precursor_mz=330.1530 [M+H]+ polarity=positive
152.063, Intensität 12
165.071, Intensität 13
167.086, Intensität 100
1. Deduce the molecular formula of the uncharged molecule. C19H23NO2S
2. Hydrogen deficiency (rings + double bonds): 9
3. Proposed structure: O=S(C)(=O)C1CCCN(C(c2ccccc2)c2ccccc2)C1
4. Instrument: Bruker timsTOF Pro 2
5. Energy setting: 40 eV
6. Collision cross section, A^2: 174.1
